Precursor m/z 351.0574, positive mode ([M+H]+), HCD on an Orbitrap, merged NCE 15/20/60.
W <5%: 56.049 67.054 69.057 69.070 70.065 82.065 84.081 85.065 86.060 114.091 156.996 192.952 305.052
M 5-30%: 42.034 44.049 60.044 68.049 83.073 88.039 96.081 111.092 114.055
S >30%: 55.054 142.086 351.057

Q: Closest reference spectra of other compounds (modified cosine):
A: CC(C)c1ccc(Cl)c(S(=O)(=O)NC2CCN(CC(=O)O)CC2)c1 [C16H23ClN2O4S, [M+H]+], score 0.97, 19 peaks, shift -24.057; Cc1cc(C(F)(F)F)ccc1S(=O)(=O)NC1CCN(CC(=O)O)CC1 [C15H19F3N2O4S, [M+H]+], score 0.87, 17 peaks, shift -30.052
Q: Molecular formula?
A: C13H16ClFN2O4S
Q: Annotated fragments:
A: 142.086 C7H12NO2+, 111.092 C6H11N2+, 96.081 C6H10N+, 88.039 C3H6NO2+, 68.049 C4H6N+, 60.044 C2H6NO+, 55.054 C4H7+, 44.049 C2H6N+
Q: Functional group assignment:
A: carboxylic acid, tertiary amine, sulfonamide, benzene ring, piperidine, aryl fluoride, aryl chloride
Q: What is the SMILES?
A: O=C(O)CN1CCC(NS(=O)(=O)c2cc(F)cc(Cl)c2)CC1
